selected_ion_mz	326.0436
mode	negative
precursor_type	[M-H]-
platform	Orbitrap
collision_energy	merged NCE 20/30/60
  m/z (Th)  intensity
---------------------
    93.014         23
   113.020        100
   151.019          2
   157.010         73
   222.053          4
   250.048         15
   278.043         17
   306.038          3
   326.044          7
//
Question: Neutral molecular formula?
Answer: C15H9F4NO3
Question: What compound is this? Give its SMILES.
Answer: N(C(=O)COC(=O)c1ccc(F)cc1F)c1cc(F)cc(F)c1
